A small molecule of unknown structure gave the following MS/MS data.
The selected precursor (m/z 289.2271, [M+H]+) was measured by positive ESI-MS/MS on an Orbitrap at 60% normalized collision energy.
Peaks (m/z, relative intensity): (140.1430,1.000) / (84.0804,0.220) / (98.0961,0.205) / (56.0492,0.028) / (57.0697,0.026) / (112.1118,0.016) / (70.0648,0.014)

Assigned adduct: [M+H]+. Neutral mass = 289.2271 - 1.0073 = 288.2198 Da.
formula_candidates=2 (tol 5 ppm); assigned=C18H28N2O; error=-1.2 ppm; rdbe=6
Going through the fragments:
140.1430 C9H18N+, loss of C9H11NO
98.0961 C6H12N+, loss of C12H17NO
84.0804 C5H10N+, loss of C13H19NO; tetrahydropyridinium (piperidine type)
Substructures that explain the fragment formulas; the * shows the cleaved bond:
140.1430 *C1CCCCN1CCCC
Identity: Levobupivacaine, C18H28N2O, structure CCCCN1CCCCC1C(=O)Nc1c(C)cccc1C.
Is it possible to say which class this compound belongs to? Amino acids, peptides, and analogues
